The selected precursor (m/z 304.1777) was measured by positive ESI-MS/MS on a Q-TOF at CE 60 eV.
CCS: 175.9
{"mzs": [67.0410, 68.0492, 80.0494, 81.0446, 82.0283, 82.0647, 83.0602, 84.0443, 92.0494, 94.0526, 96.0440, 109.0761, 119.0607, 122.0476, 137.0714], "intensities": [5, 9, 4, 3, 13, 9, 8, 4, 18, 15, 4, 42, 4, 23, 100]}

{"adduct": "[M+H]+", "formula": "C15H21N5O2", "groups": "amide; pyrazole", "smiles": "c1nn(C)cc1C1OCCC1NC(=O)c1cn(C)nc1CC"}
